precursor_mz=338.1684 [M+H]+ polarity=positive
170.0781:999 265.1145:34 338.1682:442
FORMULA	C17H21F2N3O2
FRAGMENTS	265.1145 C14H15F2N2O+, 170.0781 C9H10F2N+
NAME	1-cyclopropyl-4-[2-(2,6-difluorophenyl)-2-(dimethylamino)acetyl]piperazin-2-one
SMILES	N1(C2CC2)CCN(C(=O)C(c2c(F)cccc2F)N(C)C)CC1=O
INSTRUMENT	Bruker timsTOF Pro 2
COLLISION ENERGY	20 eV
CCS	172.7
